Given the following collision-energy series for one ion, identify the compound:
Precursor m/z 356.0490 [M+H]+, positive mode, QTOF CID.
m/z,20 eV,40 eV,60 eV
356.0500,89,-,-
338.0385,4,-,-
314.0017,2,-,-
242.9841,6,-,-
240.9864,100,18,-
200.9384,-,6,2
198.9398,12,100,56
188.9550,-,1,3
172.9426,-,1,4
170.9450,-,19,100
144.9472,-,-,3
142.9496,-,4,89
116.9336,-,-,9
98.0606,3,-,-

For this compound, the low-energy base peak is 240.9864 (C10H10BrO2+) and the high-energy base peak is 170.9450 (C6H4BrO+).
Base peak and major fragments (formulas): 240.9864 C10H10BrO2+, 198.9398 C7H4BrO2+, 170.9450 C6H4BrO+, 142.9496 C5H4Br+
Give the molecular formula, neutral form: C15H18BrNO4
Inferred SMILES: c1(Br)cc(OC(C)C)cc(C(=O)N2CCC(C(=O)O)C2)c1
